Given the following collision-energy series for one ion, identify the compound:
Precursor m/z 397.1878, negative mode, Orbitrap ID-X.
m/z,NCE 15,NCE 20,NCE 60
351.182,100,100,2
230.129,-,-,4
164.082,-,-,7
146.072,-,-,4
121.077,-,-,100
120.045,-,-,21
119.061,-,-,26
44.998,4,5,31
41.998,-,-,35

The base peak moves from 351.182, C20H23N4O2-, at the lowest energy to 121.077, C7H9N2-, at the highest.
adduct	[M+HCOO]-
fragments	351.182 C20H23N4O2-, 121.077 C7H9N2-, 120.045 C7H6NO-, 119.061 C7H7N2-, 41.998 CNO-
formula	C20H24N4O2
smiles	C1CCCc2[nH]nc(C(=O)NC3CCCN(C(=O)c4ccccc4)C3)c21
